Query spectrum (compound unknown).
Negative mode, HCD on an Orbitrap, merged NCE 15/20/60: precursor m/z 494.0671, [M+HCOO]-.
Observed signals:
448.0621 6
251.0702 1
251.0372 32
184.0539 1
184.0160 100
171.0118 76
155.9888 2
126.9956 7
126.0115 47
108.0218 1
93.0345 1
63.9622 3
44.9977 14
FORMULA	C21H20ClNO6S
SMILES	COc1ccc(S(=O)(=O)C(CNC(=O)COc2ccc(Cl)cc2)c2ccco2)cc1
